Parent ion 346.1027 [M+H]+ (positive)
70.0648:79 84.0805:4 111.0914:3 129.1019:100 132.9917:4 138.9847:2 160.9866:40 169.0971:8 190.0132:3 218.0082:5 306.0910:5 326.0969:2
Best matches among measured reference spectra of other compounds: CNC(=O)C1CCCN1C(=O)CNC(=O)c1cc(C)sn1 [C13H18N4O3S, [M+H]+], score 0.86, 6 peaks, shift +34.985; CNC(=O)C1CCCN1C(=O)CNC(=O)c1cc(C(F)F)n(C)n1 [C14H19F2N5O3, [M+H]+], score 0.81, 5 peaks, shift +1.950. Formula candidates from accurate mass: C11H16ClN7O4 (+0.6 ppm), C11H22Cl2FN5S (-0.8 ppm), C14H17F2N3O3S (-1.3 ppm), C16H15N3O6 (-1.9 ppm); 37 CHNOPSFCl formulas within 5 ppm. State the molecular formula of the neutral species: C14H17F2N3O3S. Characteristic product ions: 70.0648 = pyrrolinium (proline/pyrrolidine immonium). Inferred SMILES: CNC(=O)C1CCCN1C(=O)CNC(=O)c1ccsc1C(F)F. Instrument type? Orbitrap ID-X. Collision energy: merged NCE 15/20/60.
